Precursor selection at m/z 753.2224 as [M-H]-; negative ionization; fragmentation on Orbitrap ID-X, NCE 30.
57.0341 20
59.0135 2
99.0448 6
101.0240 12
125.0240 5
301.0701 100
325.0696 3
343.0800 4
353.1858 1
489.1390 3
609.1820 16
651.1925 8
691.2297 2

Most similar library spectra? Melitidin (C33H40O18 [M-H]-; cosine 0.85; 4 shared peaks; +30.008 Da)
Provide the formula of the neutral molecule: C34H42O19
Chemical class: Flavonoid glycosides
Best-matching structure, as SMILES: c12c(O)cc(OC3OC(COC(=O)CC(C)(O)CC(=O)O)C(O)C(O)C3OC3OC(C)C(O)C(O)C3O)cc1OC(c1ccc(O)c(OC)c1)CC2=O
